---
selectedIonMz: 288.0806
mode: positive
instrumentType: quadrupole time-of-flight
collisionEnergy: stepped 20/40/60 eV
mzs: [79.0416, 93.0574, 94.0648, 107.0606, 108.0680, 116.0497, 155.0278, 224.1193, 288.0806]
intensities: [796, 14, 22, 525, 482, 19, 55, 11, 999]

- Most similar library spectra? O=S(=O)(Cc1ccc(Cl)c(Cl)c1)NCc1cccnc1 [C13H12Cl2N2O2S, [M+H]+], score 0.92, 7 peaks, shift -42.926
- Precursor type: [M+H]+
- So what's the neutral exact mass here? 287.0728
- Which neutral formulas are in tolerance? C14H13N3O2S (+1.7 ppm), C9H13F4N3OS (+6.2 ppm), C10H19ClFNO3S (-8.7 ppm), C14H10FN3O3 (+9.4 ppm); 40 CHNOPSFCl formulas within 10 ppm
- What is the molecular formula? C14H13N3O2S
- Which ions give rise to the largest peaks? 108.0680 C6H8N2+; 107.0606 C6H7N2+; 79.0416 C5H5N+
- What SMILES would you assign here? N#Cc1ccc(CS(=O)(=O)NCc2cccnc2)cc1
